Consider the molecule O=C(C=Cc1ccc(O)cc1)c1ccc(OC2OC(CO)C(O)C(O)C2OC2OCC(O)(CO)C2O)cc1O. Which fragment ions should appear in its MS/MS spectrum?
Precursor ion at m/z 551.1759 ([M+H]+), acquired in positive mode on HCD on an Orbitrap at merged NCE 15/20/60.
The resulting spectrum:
m/z 69.033 intensiteit 0.04 "C4H5O+"
m/z 85.028 intensiteit 0.02 "C4H5O2+"
m/z 115.039 intensiteit 0.05 "C5H7O3+"
m/z 119.049 intensiteit 0.03 "C8H7O+"
m/z 133.049 intensiteit 0.07 "C5H9O4+"
m/z 137.023 intensiteit 0.47 "C7H5O3+"
m/z 147.044 intensiteit 0.21 "C9H7O2+"
m/z 155.033 intensiteit 0.03 "C7H7O4+"
m/z 211.075 intensiteit 0.04 "C14H11O2+"
m/z 239.070 intensiteit 0.04 "C15H11O3+"
m/z 257.081 intensiteit 1.00 "C15H13O4+"
m/z 419.133 intensiteit 0.19 "C21H23O9+"
